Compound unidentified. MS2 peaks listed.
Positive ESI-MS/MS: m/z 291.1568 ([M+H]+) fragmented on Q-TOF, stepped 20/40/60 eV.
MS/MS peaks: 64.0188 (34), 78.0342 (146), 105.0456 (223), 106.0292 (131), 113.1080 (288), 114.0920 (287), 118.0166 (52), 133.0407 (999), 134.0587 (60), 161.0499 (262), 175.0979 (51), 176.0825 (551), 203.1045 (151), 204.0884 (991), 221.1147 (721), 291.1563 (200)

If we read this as [M+H]+, the neutral should be 291.1568 - 1.0073 = 290.1495 Da.
22 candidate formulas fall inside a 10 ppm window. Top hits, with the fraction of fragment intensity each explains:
C13H18N6O2 +1.4 ppm, 100%
C8H18F4N6O +5.9 ppm, 57%
C12H22N2O6 +6.0 ppm, 63%
C11H17F3N6 +9.8 ppm, 69%
Assigned: C13H18N6O2; ppm error +1.4; rings + double bonds 8.
Here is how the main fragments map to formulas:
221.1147 C9H13N6O+, loss of C4H6O
204.0884 C9H10N5O+, loss of C4H9NO
203.1045 C9H11N6+, loss of C4H8O2
114.0920 C6H12NO+, loss of C7H7N5O
113.1080 C6H13N2+, loss of C7H6N4O2
78.0342 C5H4N+, loss of C8H15N5O2
64.0188 C4H2N+, loss of C9H17N5O2
The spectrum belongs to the C13H18N6O2 compound CC(C)C(=O)NCCNC(=O)c1cnc2c(c1)nnn2C.
